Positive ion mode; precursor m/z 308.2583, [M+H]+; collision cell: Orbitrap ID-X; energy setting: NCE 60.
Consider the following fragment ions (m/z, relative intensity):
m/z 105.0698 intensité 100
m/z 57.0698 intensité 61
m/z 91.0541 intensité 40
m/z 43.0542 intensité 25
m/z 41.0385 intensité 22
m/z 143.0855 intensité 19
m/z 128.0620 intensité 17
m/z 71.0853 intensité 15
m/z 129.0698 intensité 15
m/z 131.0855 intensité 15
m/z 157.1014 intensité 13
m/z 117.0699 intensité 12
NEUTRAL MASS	307.2511
PRECURSOR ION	C19H34NO2+
FRAGMENTS	105.0698 C8H9+; 91.0541 C7H7+; 57.0698 C4H9+
DIAGNOSTIC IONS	91.0541 = benzyl/tropylium, 57.0698 = butyl cation
FORMULA	C19H33NO2
RDBE	4
CLASS	Organic nitrogen compounds > Organonitrogen compounds > Amines
GROUPS	alcohol; primary amine; benzene ring; long alkyl chain
SMILES	CCCCCCCCc1ccc(CCC(N)(CO)CO)cc1
NAME	Fingolimod
